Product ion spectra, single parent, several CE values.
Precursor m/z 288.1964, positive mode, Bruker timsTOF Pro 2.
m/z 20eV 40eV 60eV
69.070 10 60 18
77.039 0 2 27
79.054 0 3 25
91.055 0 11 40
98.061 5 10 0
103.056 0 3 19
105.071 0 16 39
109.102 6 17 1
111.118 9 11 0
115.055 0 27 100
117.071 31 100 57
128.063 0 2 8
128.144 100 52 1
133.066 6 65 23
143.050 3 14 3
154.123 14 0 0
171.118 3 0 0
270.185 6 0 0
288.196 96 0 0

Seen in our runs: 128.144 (C8H18N+) tops the low-energy scan, 115.055 (C9H7+) tops the high-energy scan.
How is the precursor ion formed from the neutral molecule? [M+H-H2O]+. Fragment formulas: 154.123 C9H16NO+, 143.050 C10H7O+, 133.066 C9H9O+, 128.144 C8H18N+, 117.071 C9H9+, 115.055 C9H7+, 111.118 C8H15+, 109.102 C8H13+. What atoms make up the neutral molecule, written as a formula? C18H27NO3. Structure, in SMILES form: CC(C)CCC(C)(O)CNC(=O)C1(O)Cc2ccccc2C1.
